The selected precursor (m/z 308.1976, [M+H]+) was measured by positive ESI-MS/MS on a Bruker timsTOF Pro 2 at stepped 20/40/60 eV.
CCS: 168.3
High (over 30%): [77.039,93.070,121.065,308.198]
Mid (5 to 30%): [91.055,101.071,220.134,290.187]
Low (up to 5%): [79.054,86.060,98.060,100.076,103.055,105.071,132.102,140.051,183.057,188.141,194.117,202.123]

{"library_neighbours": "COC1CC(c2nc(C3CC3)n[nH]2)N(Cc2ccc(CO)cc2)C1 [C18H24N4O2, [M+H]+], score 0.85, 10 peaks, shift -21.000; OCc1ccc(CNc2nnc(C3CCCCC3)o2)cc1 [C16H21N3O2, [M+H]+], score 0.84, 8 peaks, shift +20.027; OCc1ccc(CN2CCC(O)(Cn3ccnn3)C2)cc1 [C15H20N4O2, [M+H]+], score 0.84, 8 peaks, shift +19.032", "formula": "C16H25N3O3", "smiles": "CN(CC(N)=O)CC1CN(Cc2ccc(CO)cc2)CCO1"}
